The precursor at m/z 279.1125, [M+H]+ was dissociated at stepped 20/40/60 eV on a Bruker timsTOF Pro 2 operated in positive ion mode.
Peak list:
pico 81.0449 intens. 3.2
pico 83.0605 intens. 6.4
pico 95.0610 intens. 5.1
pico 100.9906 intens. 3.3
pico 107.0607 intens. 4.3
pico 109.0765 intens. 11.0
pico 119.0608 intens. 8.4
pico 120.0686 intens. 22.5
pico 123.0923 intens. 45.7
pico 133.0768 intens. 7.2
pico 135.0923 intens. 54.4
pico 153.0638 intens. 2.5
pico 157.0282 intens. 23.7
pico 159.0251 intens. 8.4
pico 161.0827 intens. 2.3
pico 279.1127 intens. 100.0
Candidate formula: C12H15ClN6. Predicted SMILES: Cn1ccnc1C1CCN(c2ncnc(N)c2Cl)C1. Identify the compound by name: 5-chloro-6-[3-(1-methyl-1H-imidazol-2-yl)pyrrolidin-1-yl]pyrimidin-4-amine.
